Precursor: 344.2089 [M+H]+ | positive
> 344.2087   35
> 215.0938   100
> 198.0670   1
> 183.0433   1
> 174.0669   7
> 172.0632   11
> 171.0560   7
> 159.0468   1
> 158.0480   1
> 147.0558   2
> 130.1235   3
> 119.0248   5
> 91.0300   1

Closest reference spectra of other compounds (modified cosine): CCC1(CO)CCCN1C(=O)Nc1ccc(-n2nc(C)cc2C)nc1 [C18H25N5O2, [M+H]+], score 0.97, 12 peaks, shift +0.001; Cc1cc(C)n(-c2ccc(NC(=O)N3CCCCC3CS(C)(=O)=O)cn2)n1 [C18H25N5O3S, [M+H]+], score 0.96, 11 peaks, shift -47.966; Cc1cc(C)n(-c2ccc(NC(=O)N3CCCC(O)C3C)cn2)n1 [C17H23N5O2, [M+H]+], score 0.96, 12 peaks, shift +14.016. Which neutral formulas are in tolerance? C15H26FN5O3 (-1.0 ppm), C18H25N5O2 (+2.3 ppm), C13H25F4N5O (+6.1 ppm), C14H31ClFN3O3 (-6.3 ppm), C15H31F2NO3S (+6.9 ppm); 28 CHNOPSFCl formulas within 10 ppm. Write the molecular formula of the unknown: C18H25N5O2. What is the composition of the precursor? C18H26N5O2+. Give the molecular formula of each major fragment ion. 215.0938 C11H11N4O+, 174.0669 C9H8N3O+, 171.0560 C10H7N2O+. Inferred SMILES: COCC1CCCN(C(=O)Nc2ccc(-n3nc(C)cc3C)nc2)C1. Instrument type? Bruker timsTOF Pro 2. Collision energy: 20/40/60 eV combined. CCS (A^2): 188.2.
